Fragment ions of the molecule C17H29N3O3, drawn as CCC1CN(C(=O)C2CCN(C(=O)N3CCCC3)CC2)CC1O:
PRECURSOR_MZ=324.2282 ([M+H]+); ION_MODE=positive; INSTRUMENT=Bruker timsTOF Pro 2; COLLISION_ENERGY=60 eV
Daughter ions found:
67.0546; 294
69.0699; 114
79.0544; 353
81.0702; 532
82.0290; 219
86.0238; 217
96.0811; 182
98.0604; 585
98.0966; 706
112.0755; 131
116.1071; 155
142.0859; 92
154.0864; 167
154.1242; 100
210.1496; 999
253.1558; 148
